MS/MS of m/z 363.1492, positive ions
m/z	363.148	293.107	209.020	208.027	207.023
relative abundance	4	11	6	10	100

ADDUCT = [M+H]+
CANDIDATE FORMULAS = C16H30Cl2F2S (+1.6 ppm), C17H22N4O3S (+1.8 ppm), C14H26ClF3N2OS (+3.5 ppm), C12H28FN2O5PS (-5.9 ppm); 92 CHNOPSFCl formulas within 10 ppm
FORMULA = C17H22N4O3S
PRECURSOR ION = C17H23N4O3S+
GROUPS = amide; piperazine; thiophene; pyrimidine
SMILES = Cc1c(C(=O)N2CCN(C(=O)C(C)C)CC2)sc2ncn(C)c(=O)c12
INSTRUMENT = Bruker timsTOF Pro 2
COLLISION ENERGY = 20 eV
CCS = 190.1
